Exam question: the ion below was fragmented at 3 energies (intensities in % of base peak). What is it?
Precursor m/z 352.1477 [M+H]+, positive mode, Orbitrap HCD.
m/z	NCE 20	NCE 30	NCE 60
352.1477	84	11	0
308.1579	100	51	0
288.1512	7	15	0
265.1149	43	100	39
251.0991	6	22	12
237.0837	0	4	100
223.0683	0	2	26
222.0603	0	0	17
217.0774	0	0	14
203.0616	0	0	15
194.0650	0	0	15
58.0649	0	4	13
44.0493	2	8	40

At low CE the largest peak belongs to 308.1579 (C16H20F2N3O+); by high CE, 237.0837 (C12H11F2N2O+) is largest.
{"fragments": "308.1579 C16H20F2N3O+, 288.1512 C16H19FN3O+, 265.1149 C14H15F2N2O+, 251.0991 C13H13F2N2O+, 237.0837 C12H11F2N2O+, 223.0683 C11H9F2N2O+, 222.0603 C11H8F2N2O+, 217.0774 C12H10FN2O+", "formula": "C17H19F2N3O3", "class": "Quinolines and derivatives / Quinoline carboxylic acids", "name": "lomefloxacin", "smiles": "CCn1cc(C(=O)O)c(=O)c2cc(F)c(N3CCNC(C)C3)c(F)c21"}
